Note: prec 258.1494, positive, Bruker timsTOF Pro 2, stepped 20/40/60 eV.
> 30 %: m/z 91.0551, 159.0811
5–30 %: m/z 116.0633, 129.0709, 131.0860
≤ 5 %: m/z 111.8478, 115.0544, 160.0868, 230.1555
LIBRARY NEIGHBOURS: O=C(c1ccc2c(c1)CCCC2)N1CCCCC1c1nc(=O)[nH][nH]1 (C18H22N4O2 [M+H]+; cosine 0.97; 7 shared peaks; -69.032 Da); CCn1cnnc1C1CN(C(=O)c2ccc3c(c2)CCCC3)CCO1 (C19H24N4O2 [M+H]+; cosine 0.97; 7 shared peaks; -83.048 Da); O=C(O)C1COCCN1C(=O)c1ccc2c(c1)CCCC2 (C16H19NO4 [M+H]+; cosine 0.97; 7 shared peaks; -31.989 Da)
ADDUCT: [M+H-CH3OH]+
NEUTRAL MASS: 289.1678
FORMULA: C17H23NO3
FRAGMENTS: 159.0811 C11H11O+; 131.0860 C10H11+; 129.0709 C10H9+; 116.0633 C9H8+; 91.0551 C7H7+
DIAGNOSTIC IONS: 91.0551 = benzyl/tropylium
SMILES: C1CCc2cc(C(=O)NC(C(=O)OC)C(C)C)ccc2C1
